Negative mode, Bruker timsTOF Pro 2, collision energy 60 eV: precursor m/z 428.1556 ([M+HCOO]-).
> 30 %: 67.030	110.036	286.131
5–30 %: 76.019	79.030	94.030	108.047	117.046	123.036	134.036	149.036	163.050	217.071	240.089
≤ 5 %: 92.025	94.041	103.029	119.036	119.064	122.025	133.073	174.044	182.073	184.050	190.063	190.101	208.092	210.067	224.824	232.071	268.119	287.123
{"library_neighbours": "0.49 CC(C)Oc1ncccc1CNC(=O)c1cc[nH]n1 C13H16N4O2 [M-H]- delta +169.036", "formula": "C17H20F3N5O2", "fragments": "286.131 C14H16N5O2-, 123.036 C6H4FN2-, 110.036 C4H4N3O-, 79.030 C4H3N2-, 67.030 C3H3N2-", "name": "N-{[2-(morpholin-4-yl)pyridin-3-yl]methyl}-1-(3,3,3-trifluoropropyl)-1H-pyrazole-4-carboxamide", "smiles": "n1(CCC(F)(F)F)cc(C(=O)NCc2cccnc2N2CCOCC2)cn1"}
